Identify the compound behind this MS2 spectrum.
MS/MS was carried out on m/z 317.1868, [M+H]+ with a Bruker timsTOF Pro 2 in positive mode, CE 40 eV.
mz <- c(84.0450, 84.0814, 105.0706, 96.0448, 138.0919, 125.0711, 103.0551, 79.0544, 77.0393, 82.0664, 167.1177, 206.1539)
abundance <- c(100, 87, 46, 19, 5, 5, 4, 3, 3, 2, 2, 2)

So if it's [M+H]+, the molecule itself is 317.1868 - 1.0073 = 316.1795 Da.
24 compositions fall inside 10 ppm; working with C18H24N2O3 (+2.6 ppm; RDBE 8).
Taking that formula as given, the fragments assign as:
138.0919 C8H12NO+, loss of C10H13NO2
125.0711 C6H9N2O+, loss of C12H16O2
105.0706 C8H9+, loss of C10H16N2O3
103.0551 C8H7+, loss of C10H18N2O3
96.0448 C5H6NO+, loss of C13H19NO2
84.0814 C5H10N+, loss of C13H15NO3; tetrahydropyridinium (piperidine type)
84.0450 C4H6NO+, loss of C14H19NO2
Structure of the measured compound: (5R)-5-[4-(2-phenylethoxy)piperidine-1-carbonyl]pyrrolidin-2-one, C18H24N2O3, O=C1CCC(C(=O)N2CCC(OCCc3ccccc3)CC2)N1.
